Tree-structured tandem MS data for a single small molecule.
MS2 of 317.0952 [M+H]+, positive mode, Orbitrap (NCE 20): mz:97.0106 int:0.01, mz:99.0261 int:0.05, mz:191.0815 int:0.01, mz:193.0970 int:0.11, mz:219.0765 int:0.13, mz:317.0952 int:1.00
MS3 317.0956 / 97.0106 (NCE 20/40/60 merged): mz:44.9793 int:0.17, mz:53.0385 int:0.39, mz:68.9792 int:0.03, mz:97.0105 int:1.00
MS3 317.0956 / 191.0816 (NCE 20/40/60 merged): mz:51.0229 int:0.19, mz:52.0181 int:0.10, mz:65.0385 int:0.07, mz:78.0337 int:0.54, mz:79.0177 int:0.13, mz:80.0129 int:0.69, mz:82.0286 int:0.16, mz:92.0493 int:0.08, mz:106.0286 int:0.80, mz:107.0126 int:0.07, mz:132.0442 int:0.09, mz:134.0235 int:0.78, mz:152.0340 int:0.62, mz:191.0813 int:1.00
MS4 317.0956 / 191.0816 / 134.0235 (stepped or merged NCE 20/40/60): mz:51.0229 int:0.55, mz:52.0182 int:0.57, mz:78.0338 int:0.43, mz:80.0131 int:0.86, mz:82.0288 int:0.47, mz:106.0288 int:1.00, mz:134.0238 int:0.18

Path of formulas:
C16H17N2O3S+, minus C11H12N2O3 gives C5H5S+
C16H17N2O3S+, minus C6H6OS gives C10H11N2O2+, minus C3H7N gives C7H4NO2+
Formula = C16H16N2O3S
Smiles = CN1CCOc2ccc(NC(=O)Cc3cccs3)cc2C1=O
